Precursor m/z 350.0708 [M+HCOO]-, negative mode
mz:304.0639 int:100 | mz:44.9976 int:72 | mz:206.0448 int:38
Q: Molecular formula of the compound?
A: C15H15NO4S
Q: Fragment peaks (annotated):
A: 304.0639 C15H14NO4S-; 44.9976 CHO2-
Q: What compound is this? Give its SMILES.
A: Cc1ccsc1C(O)CNC(=O)c1ccc2c(c1)OCO2
Q: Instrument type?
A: Orbitrap ID-X
Q: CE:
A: 15% (normalized)
